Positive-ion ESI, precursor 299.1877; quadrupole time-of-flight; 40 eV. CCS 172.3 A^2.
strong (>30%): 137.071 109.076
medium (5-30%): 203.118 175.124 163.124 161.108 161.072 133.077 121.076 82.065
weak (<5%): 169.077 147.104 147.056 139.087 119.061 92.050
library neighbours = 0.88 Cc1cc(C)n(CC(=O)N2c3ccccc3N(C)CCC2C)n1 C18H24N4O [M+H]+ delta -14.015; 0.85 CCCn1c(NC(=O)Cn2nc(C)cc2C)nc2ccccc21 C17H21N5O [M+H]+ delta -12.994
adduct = [M+H]+
candidate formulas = C17H22N4O (+3.6 ppm), C11H24F2N4O3 (-4.1 ppm), C13H28ClFN2O2 (-6.4 ppm); 16 CHNOPSFCl formulas within 10 ppm
formula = C17H22N4O
precursor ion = C17H23N4O+
rdbe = 9
smiles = Cc1cc(C)n(CC(=O)Nc2ccccc2N2CCCC2)n1
